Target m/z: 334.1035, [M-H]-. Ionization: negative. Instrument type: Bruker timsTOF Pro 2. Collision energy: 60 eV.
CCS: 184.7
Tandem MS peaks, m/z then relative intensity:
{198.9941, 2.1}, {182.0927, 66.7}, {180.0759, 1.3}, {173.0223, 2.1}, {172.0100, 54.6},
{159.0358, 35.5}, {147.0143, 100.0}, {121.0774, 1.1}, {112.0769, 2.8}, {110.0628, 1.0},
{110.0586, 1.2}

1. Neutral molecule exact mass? 335.1104
2. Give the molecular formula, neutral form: C16H18FN3O2S
3. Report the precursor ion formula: C16H17FN3O2S-
4. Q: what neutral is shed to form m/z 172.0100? C7H13FNO2
5. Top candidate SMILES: O=C(Nc1ncc(-c2ccccc2F)s1)N1CCC(CO)CC1
